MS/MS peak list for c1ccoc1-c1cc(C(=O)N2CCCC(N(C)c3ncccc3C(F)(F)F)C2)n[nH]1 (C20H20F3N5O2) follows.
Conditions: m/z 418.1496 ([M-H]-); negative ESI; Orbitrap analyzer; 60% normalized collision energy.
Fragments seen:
S (above 30% of base peak): 135.0357 [C7H4FN2-]	175.0479
M (5-30%): 133.0400 [C7H5N2O-]	155.0419 [C7H5F2N2-]	242.0925 [C13H12N3O2-]
W (below 5%): 92.0135
